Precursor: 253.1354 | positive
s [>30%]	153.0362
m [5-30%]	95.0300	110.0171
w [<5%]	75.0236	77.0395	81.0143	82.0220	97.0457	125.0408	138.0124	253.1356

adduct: [M+H]+
neutral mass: 252.1274
formula: C13H17FN2O2
fragments: 153.0362 C8H6FO2+, 110.0171 C6H3FO+, 95.0300 C6H4F+, 82.0220 C5H3F+
smiles: COc1ccc(C(=O)N2CCNC(C)C2)c(F)c1
name: 1-(2-fluoro-4-methoxybenzoyl)-3-methylpiperazine
instrument: Bruker timsTOF Pro 2
collision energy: stepped 20/40/60 eV
ccs: 156.9
